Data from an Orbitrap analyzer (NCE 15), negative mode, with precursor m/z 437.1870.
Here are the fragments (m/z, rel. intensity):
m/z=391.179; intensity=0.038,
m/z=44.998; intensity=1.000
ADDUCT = [M+HCOO]-
CANDIDATE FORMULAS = C19H26ClFN6 (-0.9 ppm), C19H28N4O3S (+1.5 ppm), C14H28F4N4O2S (+4.8 ppm); 46 CHNOPSFCl formulas within 5 ppm
FORMULA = C19H28N4O3S
RDBE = 8
CLASS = Benzoic acids and derivatives
GROUPS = amide, sulfonamide, benzene ring, pyrazole
SMILES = c1(Cn2nc(C)c(S(=O)(=O)N(C)C)c2C)ccc(C(=O)NC(C)CC)cc1
NAME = N-(BUTAN-2-YL)-4-{[4-(DIMETHYLSULFAMOYL)-3,5-DIMETHYL-1H-PYRAZOL-1-YL]METHYL}BENZAMIDE
